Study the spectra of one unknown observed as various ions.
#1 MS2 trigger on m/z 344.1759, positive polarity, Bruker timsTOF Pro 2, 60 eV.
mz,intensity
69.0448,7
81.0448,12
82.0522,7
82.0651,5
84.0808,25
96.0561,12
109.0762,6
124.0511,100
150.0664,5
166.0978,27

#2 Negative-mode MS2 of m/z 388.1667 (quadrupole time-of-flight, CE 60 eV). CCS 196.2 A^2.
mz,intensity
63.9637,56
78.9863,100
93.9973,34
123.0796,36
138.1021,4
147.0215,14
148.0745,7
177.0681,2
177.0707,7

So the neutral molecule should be 343.1686 from 344.1759 as [M+H]+, 343.1685 from 388.1667 as [M+HCOO]-.
What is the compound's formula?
C14H25N5O3S
Key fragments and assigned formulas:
from the [M+HCOO]- precursor, 138.1021 C7H12N3-; 93.9973 CH4NO2S-; 78.9863 CH3O2S-; 63.9637 O2S-
In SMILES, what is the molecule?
CC(C)c1nn(C)cc1NC(=O)NC1CCN(S(C)(=O)=O)CC1
